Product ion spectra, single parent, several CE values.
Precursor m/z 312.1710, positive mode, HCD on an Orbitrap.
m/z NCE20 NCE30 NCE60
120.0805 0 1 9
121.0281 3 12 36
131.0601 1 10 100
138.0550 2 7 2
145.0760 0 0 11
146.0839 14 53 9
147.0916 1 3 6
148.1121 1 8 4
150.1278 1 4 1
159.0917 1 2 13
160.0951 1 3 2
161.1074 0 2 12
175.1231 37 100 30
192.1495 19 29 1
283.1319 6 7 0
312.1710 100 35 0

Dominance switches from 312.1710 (C18H22N3O2+) to 131.0601 (C8H7N2+) across the collision energy range.
{"adduct": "[M+H]+", "formula": "C18H21N3O2", "smiles": "CCN(CC)c1ccc(C=NNC(=O)c2ccc(O)cc2)cc1"}
